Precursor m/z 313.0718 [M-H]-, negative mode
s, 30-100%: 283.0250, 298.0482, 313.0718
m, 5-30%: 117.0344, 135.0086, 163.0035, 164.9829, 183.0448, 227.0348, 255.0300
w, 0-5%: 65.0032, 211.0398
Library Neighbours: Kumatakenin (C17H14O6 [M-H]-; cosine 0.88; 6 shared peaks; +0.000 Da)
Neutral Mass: 314.0790
Candidate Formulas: C17H14O6 (+0.1 ppm), C11H15FN6S2 (+2.3 ppm), C18H18OS2 (-2.6 ppm); 35 CHNOPSFCl formulas within 5 ppm
Formula: C17H14O6
Fragments: 298.0482 C16H10O6-, 283.0250 C15H7O6-, 255.0300 C14H7O5-
Class: Phenylpropanoids and polyketides / Flavonoids
Np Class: Shikimates and Phenylpropanoids / Flavonoids
Groups: phenol, methoxy, benzene ring
Smiles: COc1ccc(-c2cc(=O)c3c(O)c(OC)c(O)cc3o2)cc1
Name: Pectolinarigenin
Instrument: Orbitrap ID-X
Collision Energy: merged NCE 20/30/60
